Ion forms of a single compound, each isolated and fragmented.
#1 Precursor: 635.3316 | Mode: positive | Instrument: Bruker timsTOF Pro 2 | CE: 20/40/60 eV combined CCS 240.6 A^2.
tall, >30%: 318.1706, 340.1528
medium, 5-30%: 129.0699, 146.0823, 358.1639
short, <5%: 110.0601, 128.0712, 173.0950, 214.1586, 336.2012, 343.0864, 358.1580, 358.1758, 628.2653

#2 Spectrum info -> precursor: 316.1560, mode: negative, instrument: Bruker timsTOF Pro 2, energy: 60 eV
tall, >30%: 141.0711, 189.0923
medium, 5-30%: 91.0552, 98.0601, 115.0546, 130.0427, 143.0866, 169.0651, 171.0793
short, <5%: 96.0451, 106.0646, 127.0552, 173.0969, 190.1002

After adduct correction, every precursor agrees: 317.1622 from 635.3316 as [2M+H]+, 317.1633 from 316.1560 as [M-H]-.
FORMULA	C18H23NO4
FRAGMENTS	from the [2M+H]+ precursor, 318.1706 C18H24NO4+; 146.0823 C6H12NO3+; 129.0699 C10H9+; 128.0712 C6H10NO2+; 110.0601 C6H8NO+
SMILES	C1(CC(=O)N2CCOC(CC(=O)O)C2)CCc2ccccc2C1
